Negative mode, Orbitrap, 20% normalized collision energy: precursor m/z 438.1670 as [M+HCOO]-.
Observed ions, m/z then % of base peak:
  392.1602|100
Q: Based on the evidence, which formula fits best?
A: C22H23N3O4
Q: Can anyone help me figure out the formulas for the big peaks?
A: 392.1602 C22H22N3O4-
Q: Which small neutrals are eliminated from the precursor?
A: CH2O2 (formic acid from the adduct) to 392.1602
Q: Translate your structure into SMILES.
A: C#Cc1cccc(Nc2ncnc3cc(OCCOC)c(OCCOC)cc23)c1
Q: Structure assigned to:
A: Erlotinib
